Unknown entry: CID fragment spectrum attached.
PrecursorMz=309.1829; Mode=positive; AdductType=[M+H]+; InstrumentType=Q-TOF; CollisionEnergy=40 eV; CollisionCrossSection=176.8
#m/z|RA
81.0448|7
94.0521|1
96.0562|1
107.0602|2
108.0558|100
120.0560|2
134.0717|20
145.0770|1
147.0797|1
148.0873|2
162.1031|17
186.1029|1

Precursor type [M+H]+; M(neutral) = 309.1829 - 1.0073 = 308.1756 Da.
24 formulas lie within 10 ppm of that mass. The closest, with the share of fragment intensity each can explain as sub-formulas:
C17H20N6 +2.2 ppm, 100%
C16H24N2O4 +6.5 ppm, 100%
C14H24N6S -8.7 ppm, 100%
Fragment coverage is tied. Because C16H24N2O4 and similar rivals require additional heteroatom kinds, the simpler C17H20N6 is chosen (+2.2 ppm; RDBE 11).
Main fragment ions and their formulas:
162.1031 C9H12N3+, loss of C8H9N3
134.0717 C7H8N3+, loss of C10H13N3
108.0558 C5H6N3+, loss of C12H15N3
81.0448 C4H5N2+, loss of C13H16N4
Pieces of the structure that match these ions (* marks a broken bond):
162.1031 *C1CCN(c2cccnn2)CC1
81.0448 *c1cccnn1
The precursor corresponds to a C17H20N6 species with structure Cc1cc(C)c(C#N)c(NC2CCN(c3cccnn3)CC2)n1.
